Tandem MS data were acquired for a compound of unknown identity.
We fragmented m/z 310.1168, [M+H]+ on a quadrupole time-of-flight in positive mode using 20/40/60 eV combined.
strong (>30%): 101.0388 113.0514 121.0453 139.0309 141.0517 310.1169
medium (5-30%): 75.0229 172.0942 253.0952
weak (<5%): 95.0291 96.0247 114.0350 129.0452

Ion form [M+H]+; neutral M computed as 310.1168 - 1.0073 = 309.1095.
41 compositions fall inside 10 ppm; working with C15H14F3N3O (+2.0 ppm; RDBE 9).
Top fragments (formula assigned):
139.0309 C6H4FN2O+, loss of C9H11F2N
121.0453 C8H6F+, loss of C7H9F2N3O
113.0514 C5H6FN2+, loss of C10H9F2NO
101.0388 C8H5+, loss of C7H10F3N3O
75.0229 C6H3+, loss of C9H12F3N3O
Possible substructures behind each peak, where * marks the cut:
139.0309 *C(=O)Nc1ccncc1F
113.0514 *Nc1ccncc1F
The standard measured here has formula C15H14F3N3O and structure CC(c1cc(F)ccc1F)N(C)C(=O)Nc1ccncc1F.
